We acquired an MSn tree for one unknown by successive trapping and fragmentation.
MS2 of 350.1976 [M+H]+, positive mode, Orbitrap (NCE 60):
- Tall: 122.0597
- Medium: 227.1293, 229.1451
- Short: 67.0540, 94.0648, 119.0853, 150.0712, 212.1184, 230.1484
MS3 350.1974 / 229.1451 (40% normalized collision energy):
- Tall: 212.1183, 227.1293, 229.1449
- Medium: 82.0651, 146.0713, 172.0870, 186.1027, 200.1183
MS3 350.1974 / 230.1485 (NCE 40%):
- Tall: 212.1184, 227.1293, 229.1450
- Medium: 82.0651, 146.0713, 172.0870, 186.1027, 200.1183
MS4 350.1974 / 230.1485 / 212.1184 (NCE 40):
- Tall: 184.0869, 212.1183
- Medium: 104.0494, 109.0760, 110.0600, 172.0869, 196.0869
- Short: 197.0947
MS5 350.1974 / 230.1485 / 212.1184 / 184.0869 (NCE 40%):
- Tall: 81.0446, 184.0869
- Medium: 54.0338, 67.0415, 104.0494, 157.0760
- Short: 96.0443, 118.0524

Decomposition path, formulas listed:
C20H24N5O+, minus C7H7NO gives C13H17N4+
Question: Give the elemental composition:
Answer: C20H23N5O
Question: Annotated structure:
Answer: c1ccccc1-c1n[nH]c(C2CCN(C(=O)c3cc(C)[nH]c3C)CC2)n1
